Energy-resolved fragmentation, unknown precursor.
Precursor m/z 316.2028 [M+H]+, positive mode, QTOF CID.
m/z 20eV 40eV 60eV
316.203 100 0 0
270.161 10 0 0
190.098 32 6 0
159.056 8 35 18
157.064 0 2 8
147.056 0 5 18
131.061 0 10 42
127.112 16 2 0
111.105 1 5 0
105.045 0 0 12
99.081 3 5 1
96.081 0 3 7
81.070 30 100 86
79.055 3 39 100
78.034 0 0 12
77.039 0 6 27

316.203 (C18H26N3O2+) rules the low-energy spectrum, and 79.055 (C6H7+) rules the high-energy one.
Q: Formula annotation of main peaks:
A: 270.161 C16H20N3O+, 190.098 C10H12N3O+, 159.056 C9H7N2O+, 147.056 C8H7N2O+, 131.061 C8H7N2+, 127.112 C8H15O+, 81.070 C6H9+, 79.055 C6H7+
Q: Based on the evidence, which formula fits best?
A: C18H25N3O2
Q: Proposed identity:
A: 2-{[(3-ethoxy-2,2-dimethylcyclobutyl)(methyl)amino]methyl}-4H-pyrido[1,2-a]pyrimidin-4-one
Q: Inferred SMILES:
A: CCOC1CC(N(C)Cc2cc(=O)n3ccccc3n2)C1(C)C
